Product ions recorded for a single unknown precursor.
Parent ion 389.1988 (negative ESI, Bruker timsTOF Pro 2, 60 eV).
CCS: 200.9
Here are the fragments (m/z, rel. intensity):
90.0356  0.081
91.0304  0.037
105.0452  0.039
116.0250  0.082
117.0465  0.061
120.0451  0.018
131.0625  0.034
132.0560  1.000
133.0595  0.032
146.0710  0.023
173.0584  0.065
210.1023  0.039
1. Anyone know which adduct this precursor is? [M-H]-
2. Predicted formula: C23H26N4O2
3. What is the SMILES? Cc1ccc(C#N)c(NC2CCOC2C2CCN(C(=O)c3ccccc3)CC2)n1
